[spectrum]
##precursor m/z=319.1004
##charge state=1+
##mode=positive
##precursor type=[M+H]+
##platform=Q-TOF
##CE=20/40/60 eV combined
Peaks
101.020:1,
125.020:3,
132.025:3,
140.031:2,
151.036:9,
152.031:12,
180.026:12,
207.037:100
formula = C15H12F2N4O2
groups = amide, benzene ring, pyrazole, aryl fluoride
smiles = n1oc(C)cc1CNC(=O)c1c[nH]nc1-c1c(F)cccc1F
